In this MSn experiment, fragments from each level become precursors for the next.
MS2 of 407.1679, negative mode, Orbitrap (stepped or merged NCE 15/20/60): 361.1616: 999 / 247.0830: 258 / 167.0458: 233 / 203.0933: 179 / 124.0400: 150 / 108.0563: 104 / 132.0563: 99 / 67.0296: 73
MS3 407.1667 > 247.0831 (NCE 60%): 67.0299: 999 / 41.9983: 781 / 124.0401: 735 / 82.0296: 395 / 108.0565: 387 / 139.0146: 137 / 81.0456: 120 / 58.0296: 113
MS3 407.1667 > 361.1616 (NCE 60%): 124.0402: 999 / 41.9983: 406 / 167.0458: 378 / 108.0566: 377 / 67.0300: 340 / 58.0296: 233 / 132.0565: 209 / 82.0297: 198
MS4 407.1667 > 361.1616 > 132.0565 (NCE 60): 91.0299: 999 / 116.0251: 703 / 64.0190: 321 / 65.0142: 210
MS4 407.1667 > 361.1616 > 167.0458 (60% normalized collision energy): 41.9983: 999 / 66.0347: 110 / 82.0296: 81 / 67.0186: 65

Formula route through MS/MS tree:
C17H23N6O6- -(C6H12N2O3)-> C11H11N4O3-
C17H23N6O6- -(CH2O2)-> C16H21N6O4- -(C9H15N3O4)-> C7H6N3-
C17H23N6O6- -(CH2O2)-> C16H21N6O4- -(C9H14N4O)-> C7H7N2O3-
ADDUCT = [M+HCOO]-
FORMULA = C16H22N6O4
SMILES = NC(=O)C1CCCN1C(=O)C(Cc1cnc[nH]1)NC(=O)C1CCC(=O)N1
NAME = protirelin
MAIN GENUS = Homo
